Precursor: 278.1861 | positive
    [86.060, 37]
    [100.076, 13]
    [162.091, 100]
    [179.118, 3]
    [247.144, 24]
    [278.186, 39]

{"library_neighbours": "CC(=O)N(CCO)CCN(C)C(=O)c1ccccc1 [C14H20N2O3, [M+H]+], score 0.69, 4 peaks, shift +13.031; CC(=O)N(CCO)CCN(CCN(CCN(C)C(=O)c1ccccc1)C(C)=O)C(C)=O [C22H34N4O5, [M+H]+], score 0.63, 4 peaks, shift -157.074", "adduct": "[M+H]+", "formula": "C15H23N3O2", "rdbe": "6", "smiles": "CNCCCC(=O)NC(C)c1cccc(NC(C)=O)c1", "instrument": "Orbitrap ID-X", "collision_energy": "NCE 20%"}
